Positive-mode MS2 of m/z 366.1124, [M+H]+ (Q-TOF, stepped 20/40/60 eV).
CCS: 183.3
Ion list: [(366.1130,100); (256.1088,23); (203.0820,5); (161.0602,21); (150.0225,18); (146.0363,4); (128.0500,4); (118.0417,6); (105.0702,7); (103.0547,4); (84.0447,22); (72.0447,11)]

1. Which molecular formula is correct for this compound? C16H19N3O5S
2. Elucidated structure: COc1ccccc1C=Cc1nnc(C2CN(S(C)(=O)=O)CCO2)o1
3. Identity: 4-methanesulfonyl-2-{5-[2-(2-methoxyphenyl)ethenyl]-1,3,4-oxadiazol-2-yl}morpholine
